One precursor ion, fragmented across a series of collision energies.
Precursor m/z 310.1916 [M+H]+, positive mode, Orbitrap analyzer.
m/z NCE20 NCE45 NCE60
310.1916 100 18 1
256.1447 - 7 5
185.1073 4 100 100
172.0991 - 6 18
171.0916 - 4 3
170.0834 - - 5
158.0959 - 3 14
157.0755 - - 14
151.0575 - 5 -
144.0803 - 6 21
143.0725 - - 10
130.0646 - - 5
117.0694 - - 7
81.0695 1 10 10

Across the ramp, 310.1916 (C19H24N3O+) is the base peak at the low end and 185.1073 (C12H13N2+) at the high end.
{"fragments": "185.1073 C12H13N2+; 172.0991 C11H12N2+; 158.0959 C11H12N+; 157.0755 C10H9N2+; 144.0803 C10H10N+; 143.0725 C10H9N+; 81.0695 C6H9+", "formula": "C19H23N3O", "smiles": "Cn1nccc1-c1ccc(CCNC(=O)C2CC=CCC2)cc1", "name": "N-{2-[4-(1-methyl-1H-pyrazol-5-yl)phenyl]ethyl}cyclohex-3-ene-1-carboxamide"}
